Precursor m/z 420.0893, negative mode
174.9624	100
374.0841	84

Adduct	[M+HCOO]-
Candidate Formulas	C16H22ClNO5S (+1.0 ppm), C8H19F5N5O2PS (-1.7 ppm), C9H19ClF5N5OS (-2.1 ppm), C22H17NO3S (-4.8 ppm); 130 CHNOPSFCl formulas within 10 ppm
Formula	C16H22ClNO5S
Fragments	374.0841 C16H21ClNO5S-, 174.9624 C6H4ClO2S-
Name	3-(3-chlorobenzenesulfonyl)-N-{[4-(hydroxymethyl)oxan-4-yl]methyl}propanamide
Smiles	O=C(CCS(=O)(=O)c1cccc(Cl)c1)NCC1(CO)CCOCC1
Instrument	Bruker timsTOF Pro 2
Collision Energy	20 eV
Ccs	191.8
